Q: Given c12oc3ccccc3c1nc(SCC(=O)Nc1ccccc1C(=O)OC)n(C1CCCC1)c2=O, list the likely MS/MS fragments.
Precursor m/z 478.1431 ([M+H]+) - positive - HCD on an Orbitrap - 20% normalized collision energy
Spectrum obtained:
pic 259.0170 / 1000 <C12H7N2O3S+>, pic 327.0795 / 165 <C17H15N2O3S+>, pic 152.0705 / 100 <C8H10NO2+>, pic 120.0443 / 32 <C7H6NO+>
